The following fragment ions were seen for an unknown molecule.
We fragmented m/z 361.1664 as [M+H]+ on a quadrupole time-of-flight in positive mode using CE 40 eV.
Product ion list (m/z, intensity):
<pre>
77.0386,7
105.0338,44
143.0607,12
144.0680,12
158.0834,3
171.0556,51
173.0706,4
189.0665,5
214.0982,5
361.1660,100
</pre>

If [M+H]+ is correct, the neutral compound is 361.1664 - 1.0073 = 360.1591 Da.
Taking C21H20N4O2 from the 78 candidates at 10 ppm (+1.4 ppm error, RDBE 14).
Fragment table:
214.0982 C12H12N3O+, loss of C9H9NO
189.0665 C10H9N2O2+, loss of C11H12N2
171.0556 C10H7N2O+, loss of C11H14N2O
144.0680 C9H8N2+, loss of C12H13N2O2
143.0607 C9H7N2+, loss of C12H14N2O2
105.0338 C7H5O+, loss of C14H16N4O; benzoyl
77.0386 C6H5+, loss of C15H16N4O2; phenyl
So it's O=C(c1ccccc1)N1CCN(C(=O)c2ccc(-n3ccnc3)cc2)CC1, which fits C21H20N4O2.
